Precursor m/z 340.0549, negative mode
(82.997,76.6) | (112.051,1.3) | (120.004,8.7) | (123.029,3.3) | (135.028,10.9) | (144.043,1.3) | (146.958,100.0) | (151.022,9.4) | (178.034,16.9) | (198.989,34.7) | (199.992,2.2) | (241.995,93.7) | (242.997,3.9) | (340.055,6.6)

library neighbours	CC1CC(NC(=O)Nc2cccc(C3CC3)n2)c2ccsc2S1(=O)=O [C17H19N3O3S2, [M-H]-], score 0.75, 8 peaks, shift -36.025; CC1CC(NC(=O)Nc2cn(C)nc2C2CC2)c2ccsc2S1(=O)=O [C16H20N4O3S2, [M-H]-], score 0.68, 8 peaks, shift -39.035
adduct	[M-H]-
formula	C12H15N5O3S2
precursor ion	C12H14N5O3S2-
fragments	241.995 C9H8NO3S2-, 198.989 C8H7O2S2-, 178.034 C9H8NOS-, 146.958 C4H3O2S2-, 82.997 C4H3S-
smiles	CC1CC(NC(=O)Nc2cn(C)nn2)c2ccsc2S1(=O)=O
instrument	Bruker timsTOF Pro 2
collision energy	20/40/60 eV combined
ccs	177.8
